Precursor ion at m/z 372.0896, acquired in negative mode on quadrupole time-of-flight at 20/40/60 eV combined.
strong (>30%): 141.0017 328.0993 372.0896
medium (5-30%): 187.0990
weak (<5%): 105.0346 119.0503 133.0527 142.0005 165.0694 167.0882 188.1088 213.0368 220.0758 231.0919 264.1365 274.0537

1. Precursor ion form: [M-H]-
2. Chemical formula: C19H19NO5S
3. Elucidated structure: O=C(O)C1CCN(C(=O)c2cccc(CS(=O)(=O)c3ccccc3)c2)C1
